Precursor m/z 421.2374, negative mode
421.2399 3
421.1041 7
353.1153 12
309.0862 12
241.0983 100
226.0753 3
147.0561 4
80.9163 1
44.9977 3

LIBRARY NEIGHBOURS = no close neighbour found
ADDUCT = [M+Cl]-
NEUTRAL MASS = 386.2682
FORMULA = C22H34N4O2
INSTRUMENT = Orbitrap ID-X
COLLISION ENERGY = NCE 20%
